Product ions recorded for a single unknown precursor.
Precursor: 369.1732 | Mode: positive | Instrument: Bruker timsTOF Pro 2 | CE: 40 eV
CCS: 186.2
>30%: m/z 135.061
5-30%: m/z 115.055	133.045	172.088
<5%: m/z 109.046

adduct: [M+H]+
fragments: 135.061 C9H8F+; 133.045 C9H6F+; 109.046 C7H6F+
diagnostic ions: 109.046 = fluorobenzyl
formula: C20H21FN4O2
rdbe: 12
smiles: c1ccc(F)cc1C1(C(=O)N2CCN(c3ncccc3C(N)=O)CC2)CC1
